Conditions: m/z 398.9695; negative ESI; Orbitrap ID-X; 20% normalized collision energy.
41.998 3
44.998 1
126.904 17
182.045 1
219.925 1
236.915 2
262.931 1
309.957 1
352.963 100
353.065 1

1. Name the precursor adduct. [M+HCOO]-
2. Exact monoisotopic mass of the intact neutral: 353.9713
3. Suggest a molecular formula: C9H11IN2O5
4. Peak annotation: 352.963 C9H10IN2O5-, 41.998 CNO-
5. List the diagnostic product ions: 41.998 = cyanate
6. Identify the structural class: Pyrimidine nucleosides / Pyrimidine 2-deoxyribonucleosides
7. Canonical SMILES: O=c1[nH]c(=O)n(C2CC(O)C(CO)O2)cc1I
8. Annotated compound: idoxuridine
